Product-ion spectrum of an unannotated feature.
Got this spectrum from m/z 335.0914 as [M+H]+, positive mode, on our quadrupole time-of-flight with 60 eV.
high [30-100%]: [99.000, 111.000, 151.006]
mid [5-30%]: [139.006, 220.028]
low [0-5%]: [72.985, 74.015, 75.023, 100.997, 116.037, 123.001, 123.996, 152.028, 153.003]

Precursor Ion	C15H16ClN4O3+
Formula	C15H15ClN4O3
Groups	carboxylic acid; amide; benzene ring; aryl chloride
Smiles	Cc1nc(C(=O)N(CC(=O)O)C2CC2)nn1-c1ccc(Cl)cc1
